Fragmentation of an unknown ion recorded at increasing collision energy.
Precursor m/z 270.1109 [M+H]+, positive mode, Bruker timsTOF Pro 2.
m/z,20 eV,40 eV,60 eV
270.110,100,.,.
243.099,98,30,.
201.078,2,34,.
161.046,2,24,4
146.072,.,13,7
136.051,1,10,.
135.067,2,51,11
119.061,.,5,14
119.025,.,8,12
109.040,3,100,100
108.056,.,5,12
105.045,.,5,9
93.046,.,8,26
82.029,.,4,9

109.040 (C5H5N2O+) becomes the base peak at high energy, while 270.110 (C12H12N7O+) holds that role at low energy.
fragments	201.078 C10H9N4O+, 119.025 C6H3N2O+, 109.040 C5H5N2O+, 108.056 C5H6N3+, 93.046 C5H5N2+
formula	C12H11N7O
smiles	Cn1cc(C(=O)Nc2ccc(-n3cncn3)nc2)cn1
